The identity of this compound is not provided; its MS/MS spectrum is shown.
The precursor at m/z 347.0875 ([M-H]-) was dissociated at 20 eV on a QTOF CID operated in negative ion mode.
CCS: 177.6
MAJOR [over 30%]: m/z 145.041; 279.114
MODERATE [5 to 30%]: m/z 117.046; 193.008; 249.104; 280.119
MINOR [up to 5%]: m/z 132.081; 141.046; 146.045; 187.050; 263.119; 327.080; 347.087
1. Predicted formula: C17H17FN2O3S
2. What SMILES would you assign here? N#Cc1ccc(F)c(CS(=O)(=O)NC(CO)Cc2ccccc2)c1
